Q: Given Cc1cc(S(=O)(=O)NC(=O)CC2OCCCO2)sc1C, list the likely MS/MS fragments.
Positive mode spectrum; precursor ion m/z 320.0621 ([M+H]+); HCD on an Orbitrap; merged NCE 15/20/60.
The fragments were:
[59.0489]=12 C3H7O+
[67.0539]=13 C5H7+
[71.0125]=9 C3H3O2+
[87.0439]=100 C4H7O2+
[99.0260]=7 C5H7S+
[111.0262]=3 C6H7S+
[127.0211]=10
[129.0546]=3 C6H9O3+
[174.9885]=19 C6H7O2S2+
[233.0305]=24
[303.0363]=2 C12H15O5S2+
